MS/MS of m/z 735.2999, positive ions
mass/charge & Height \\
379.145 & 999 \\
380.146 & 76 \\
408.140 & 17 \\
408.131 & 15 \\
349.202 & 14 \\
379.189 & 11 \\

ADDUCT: [2M+Na]+
FORMULA: C17H22F2N2O4
PRECURSOR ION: C34H44F4N4NaO8+
INSTRUMENT: Bruker timsTOF Pro 2
COLLISION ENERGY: 40 eV
CCS: 250.9
